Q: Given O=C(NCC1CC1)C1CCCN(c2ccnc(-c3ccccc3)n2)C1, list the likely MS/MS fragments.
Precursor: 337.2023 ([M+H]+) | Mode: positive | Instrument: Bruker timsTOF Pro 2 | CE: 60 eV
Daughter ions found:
>30%: [104.0499 [C7H6N+] 155.0612 [C10H7N2+] 156.0685 [C10H8N2+] 184.0881 [C11H10N3+] 196.0881 [C12H10N3+] 198.1035 [C12H12N3+] 210.1031 [C13H12N3+] 238.1344 [C15H16N3+]]
5-30%: [70.0289 [C3H4NO+] 80.0499 [C5H6N+] 107.0606 [C6H7N2+] 129.0579 130.0646 135.0921 [C8H11N2+] 171.0793 172.0872 [C10H10N3+] 173.0718 [C10H9N2O+] 183.0919 [C12H11N2+] 265.1462 [C16H17N4+] 283.1557 [C16H19N4O+]]
